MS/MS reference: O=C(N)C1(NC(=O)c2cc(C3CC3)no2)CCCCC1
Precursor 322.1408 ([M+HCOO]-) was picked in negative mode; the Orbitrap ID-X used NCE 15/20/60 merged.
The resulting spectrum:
BIG PEAKS (> 30 %)	276.1337
MID-SIZE PEAKS (5–30 %)	41.0027 [C2HO-] 41.9979 [CNO-] 44.9976 167.0814
